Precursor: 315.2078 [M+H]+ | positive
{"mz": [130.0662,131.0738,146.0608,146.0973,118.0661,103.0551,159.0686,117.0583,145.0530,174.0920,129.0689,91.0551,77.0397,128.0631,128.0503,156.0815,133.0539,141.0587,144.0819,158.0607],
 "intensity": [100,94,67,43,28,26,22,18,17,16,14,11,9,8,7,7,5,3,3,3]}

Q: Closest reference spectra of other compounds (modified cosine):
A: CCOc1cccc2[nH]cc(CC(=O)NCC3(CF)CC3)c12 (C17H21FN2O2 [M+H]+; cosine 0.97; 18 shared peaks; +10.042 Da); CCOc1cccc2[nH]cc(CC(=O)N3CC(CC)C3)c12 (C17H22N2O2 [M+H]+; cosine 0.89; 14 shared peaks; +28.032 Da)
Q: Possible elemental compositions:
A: C14H29F3N2S (+0.5 ppm), C11H28ClFN6O (+2.6 ppm), C19H26N2O2 (+3.5 ppm); 19 CHNOPSFCl formulas within 10 ppm
Q: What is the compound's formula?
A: C19H26N2O2
Q: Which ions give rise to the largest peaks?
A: 146.0973 C10H12N+, 146.0608 C9H8NO+, 131.0738 C9H9N+, 130.0662 C9H8N+, 118.0661 C8H8N+
Q: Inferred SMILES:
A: CCOc1cccc2[nH]cc(CC(=O)N(CC)C3CCCC3)c12
Q: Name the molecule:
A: N-cyclopentyl-2-(4-ethoxy-1H-indol-3-yl)-N-ethylacetamide
Q: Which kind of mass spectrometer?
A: Bruker timsTOF Pro 2
Q: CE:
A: 60 eV
Q: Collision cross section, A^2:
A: 176.3
